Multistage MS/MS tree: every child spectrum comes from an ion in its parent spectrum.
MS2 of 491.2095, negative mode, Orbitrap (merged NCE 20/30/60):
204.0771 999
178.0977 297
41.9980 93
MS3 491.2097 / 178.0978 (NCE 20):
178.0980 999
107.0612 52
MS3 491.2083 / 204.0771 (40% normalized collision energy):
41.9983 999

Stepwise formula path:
C27H28FN4O4-, minus C18H16FNO3 gives C9H12N3O-
C27H28FN4O4-, minus C17H18FNO2 gives C10H10N3O2-
Which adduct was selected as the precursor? [M-H]-. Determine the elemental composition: C27H29FN4O4. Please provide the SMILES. COc1cc2c(cc1OC)C(c1ccc(F)cc1)N(C(=O)NC(C)C(=O)NCc1ccccn1)CC2.
